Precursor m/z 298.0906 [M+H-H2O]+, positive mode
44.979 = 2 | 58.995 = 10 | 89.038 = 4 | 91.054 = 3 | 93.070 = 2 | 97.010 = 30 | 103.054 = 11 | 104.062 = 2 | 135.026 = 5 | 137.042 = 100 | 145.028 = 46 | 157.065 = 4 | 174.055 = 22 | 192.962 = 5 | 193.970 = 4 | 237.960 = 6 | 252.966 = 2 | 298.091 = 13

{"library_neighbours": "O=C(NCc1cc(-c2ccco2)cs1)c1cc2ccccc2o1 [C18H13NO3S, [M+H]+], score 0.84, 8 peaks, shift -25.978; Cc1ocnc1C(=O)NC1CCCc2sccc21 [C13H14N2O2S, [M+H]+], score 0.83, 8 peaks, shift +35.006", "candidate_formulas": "C14H18FNO4S (-0.5 ppm), C10H23ClN3O2PS (+0.6 ppm), C8H19FN5O3PS (+2.7 ppm), C17H17NO3S (+3.1 ppm); 23 CHNOPSFCl formulas within 5 ppm", "formula": "C17H17NO3S", "smiles": "c1cc(CC(C)(O)CNC(=O)c2cc3ccccc3o2)cs1", "name": "N-[2-hydroxy-2-methyl-3-(thiophen-3-yl)propyl]-1-benzofuran-2-carboxamide", "instrument": "Orbitrap ID-X", "collision_energy": "stepped or merged NCE 20/30/60"}
